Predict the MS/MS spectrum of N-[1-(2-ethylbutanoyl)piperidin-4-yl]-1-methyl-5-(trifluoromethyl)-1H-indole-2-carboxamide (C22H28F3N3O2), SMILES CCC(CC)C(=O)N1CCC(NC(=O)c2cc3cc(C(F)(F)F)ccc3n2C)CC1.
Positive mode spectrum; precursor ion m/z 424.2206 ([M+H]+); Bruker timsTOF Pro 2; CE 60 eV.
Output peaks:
low abundance: [200.069 [C10H9F3N+]]
less abundant: [84.081 [C5H10N+] / 198.053 [C10H7F3N+]]
abundant: [157.027 / 226.048 [C11H7F3NO+]]
Ion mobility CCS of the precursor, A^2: 210.8
